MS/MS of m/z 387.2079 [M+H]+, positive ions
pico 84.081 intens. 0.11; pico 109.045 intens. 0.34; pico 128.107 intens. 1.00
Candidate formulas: C22H27FN2O3 (+0.1 ppm), C12H25F3N8O3 (+1.2 ppm), C15H33ClFN4O2P (-1.9 ppm), C17H30F4N2OS (-2.3 ppm), C16H28FN6O2P (+2.8 ppm); 37 CHNOPSFCl formulas within 5 ppm. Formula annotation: C22H27FN2O3. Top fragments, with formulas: 128.107 C7H14NO+, 109.045 C7H6F+, 84.081 C5H10N+. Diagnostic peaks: 109.045 = fluorobenzyl. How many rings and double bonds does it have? 10. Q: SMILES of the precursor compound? CC(C)(C(=O)NCc1ccc(OCc2cccc(F)c2)cc1)N1CCOCC1. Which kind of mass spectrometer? Orbitrap ID-X. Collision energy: 60% (normalized).
